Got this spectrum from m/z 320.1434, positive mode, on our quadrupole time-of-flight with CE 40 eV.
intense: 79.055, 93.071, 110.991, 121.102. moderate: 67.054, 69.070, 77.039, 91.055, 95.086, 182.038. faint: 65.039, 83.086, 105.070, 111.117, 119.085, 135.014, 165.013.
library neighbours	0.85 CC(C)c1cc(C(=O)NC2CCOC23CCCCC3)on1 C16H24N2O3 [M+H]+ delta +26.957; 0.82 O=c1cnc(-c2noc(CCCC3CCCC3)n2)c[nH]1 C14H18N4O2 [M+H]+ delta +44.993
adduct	[M+H]+
neutral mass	319.1354
candidate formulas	C16H21N3O2S (+2.1 ppm), C15H26ClNO2S (-3.6 ppm), C8H17F4N7O2 (-5.8 ppm), C18H22ClNO2 (+6.9 ppm), C13H25N3O2S2 (-8.4 ppm); 43 CHNOPSFCl formulas within 10 ppm
formula	C16H21N3O2S
precursor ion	C16H22N3O2S+
fragments	121.102 C9H13+, 95.086 C7H11+, 93.071 C7H9+, 79.055 C6H7+, 77.039 C6H5+
name	3-cyclohexyl-N-{[5-(thiophen-2-yl)-1,2,4-oxadiazol-3-yl]methyl}propanamide
smiles	O=C(CCC1CCCCC1)NCc1noc(-c2cccs2)n1
